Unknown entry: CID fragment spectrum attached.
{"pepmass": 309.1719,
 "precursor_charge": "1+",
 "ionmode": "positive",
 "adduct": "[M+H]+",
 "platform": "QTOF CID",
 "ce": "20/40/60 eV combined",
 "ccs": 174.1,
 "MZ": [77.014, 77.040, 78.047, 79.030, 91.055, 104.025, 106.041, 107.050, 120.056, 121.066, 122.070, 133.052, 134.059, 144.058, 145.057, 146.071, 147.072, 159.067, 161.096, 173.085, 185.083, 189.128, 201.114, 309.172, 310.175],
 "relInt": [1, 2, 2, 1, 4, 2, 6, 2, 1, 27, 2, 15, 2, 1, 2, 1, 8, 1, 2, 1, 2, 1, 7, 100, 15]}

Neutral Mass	308.1637
Precursor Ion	C18H21N4O+
Fragments	201.114 C11H13N4+; 133.052 C6H5N4+; 121.066 C8H9O+
Diagnostic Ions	121.066 = methoxybenzyl, 107.050 = hydroxybenzyl, 91.055 = benzyl/tropylium, 77.040 = phenyl
Formula	C18H20N4O
Rdbe	11
Groups	methoxy; aniline nitrogen; nitrile; benzene ring; piperidine
Smiles	c1(C#N)cnc(N2CCC(Cc3ccc(OC)cc3)CC2)cn1
Name	5-{4-[(4-methoxyphenyl)methyl]piperidin-1-yl}pyrazine-2-carbonitrile
